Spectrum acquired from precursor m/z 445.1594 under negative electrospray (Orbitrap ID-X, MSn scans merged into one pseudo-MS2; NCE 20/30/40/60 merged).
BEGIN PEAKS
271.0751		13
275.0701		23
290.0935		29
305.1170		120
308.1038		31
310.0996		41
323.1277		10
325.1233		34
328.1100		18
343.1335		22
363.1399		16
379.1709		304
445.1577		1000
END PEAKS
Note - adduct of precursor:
[M+Cl]-
How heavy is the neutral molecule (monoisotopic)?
410.1905
Suggest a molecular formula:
C22H28F2O5
Fragment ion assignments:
379.1709 C21H25F2O4-
Canonical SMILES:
CC1CC2C3CC(F)C4=CC(=O)C=CC4(C)C3(F)C(O)CC2(C)C1(O)C(=O)CO
